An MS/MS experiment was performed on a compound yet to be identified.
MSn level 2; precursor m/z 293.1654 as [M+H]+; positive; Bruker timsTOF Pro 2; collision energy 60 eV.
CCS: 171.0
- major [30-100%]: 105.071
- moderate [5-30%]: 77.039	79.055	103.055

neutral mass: 292.1576
diagnostic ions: 77.039 = phenyl
formula: C19H20N2O
groups: urea; benzene ring; alkyne
smiles: Cc1ccccc1CN(C)C(=O)NCC#Cc1ccccc1
name: 3-methyl-3-[(2-methylphenyl)methyl]-1-(3-phenylprop-2-yn-1-yl)urea
